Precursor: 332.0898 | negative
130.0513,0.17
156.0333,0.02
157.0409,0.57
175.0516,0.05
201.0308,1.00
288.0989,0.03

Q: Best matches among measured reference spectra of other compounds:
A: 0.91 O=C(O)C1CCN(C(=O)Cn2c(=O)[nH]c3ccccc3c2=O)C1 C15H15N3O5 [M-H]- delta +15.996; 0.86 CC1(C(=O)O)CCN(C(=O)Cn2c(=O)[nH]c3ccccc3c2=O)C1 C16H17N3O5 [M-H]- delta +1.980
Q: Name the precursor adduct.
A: [M-H]-
Q: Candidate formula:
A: C15H15N3O6
Q: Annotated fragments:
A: 201.0308 C10H5N2O3-, 157.0409 C9H5N2O-, 130.0513 C5H8NO3-
Q: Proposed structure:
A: O=C(O)C1COCCN1C(=O)Cn1c(=O)[nH]c2ccccc2c1=O
Q: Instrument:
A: Bruker timsTOF Pro 2
Q: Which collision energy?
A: stepped 20/40/60 eV
Q: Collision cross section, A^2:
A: 169.7
